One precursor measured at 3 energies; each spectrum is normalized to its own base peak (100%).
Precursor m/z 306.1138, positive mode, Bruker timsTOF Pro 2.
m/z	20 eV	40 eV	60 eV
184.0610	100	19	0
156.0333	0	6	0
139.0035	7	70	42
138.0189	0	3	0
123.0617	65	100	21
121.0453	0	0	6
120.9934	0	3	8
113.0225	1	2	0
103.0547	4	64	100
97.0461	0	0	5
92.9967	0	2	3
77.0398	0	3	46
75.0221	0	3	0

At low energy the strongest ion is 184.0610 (C8H10NO4+), but at high energy 103.0547 (C8H7+) outgrows it.
The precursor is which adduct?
[M+H]+
Assign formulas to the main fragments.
184.0610 C8H10NO4+, 139.0035 C6H3O4+, 123.0617 C8H8F+, 103.0547 C8H7+
Write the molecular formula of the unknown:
C16H16FNO4
Identify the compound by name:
5-{ethyl[1-(4-fluorophenyl)ethyl]carbamoyl}furan-3-carboxylic acid
Give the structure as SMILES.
CCN(C(=O)c1cc(C(=O)O)co1)C(C)c1ccc(F)cc1
